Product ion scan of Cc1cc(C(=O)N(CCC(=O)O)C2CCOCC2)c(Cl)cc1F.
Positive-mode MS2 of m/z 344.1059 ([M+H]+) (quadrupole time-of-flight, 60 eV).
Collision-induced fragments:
m/z | rel. int.
--- | ---
143.006 | 1.00
171.002 | 0.72
107.030 | 0.20
116.991 | 0.07
83.030 | 0.03
CCS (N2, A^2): 173.4
